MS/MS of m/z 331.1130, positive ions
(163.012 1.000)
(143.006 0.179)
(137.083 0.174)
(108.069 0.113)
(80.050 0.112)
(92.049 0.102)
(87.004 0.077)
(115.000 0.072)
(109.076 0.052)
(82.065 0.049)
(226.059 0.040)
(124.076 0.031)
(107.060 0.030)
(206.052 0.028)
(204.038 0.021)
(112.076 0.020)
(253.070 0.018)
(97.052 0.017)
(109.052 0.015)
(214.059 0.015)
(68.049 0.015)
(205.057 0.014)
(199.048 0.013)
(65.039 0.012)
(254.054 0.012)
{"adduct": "[M+H]+", "formula": "C12H13F3N6O2", "smiles": "C(=O)(c1cc(C(F)(F)F)n[nH]1)N1CC(OC)C(c2c[nH]nn2)C1", "instrument": "Bruker timsTOF Pro 2", "collision_energy": "40 eV", "ccs": "170.6"}
